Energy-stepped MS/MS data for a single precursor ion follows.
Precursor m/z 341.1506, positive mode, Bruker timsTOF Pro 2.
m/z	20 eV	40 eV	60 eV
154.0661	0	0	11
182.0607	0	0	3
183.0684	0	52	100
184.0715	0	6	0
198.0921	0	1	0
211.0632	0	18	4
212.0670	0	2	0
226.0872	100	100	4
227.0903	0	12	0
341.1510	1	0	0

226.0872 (C14H12NO2+) dominates at low energy and 183.0684 (C12H9NO+) at high energy.
ADDUCT	[M+H]+
FRAGMENTS	226.0872 C14H12NO2+; 211.0632 C13H9NO2+; 183.0684 C12H9NO+; 154.0661 C11H8N+
FORMULA	C19H20N2O4
SMILES	COc1cccc(Nc2ccccc2C(=O)N2CCC(C(=O)O)C2)c1
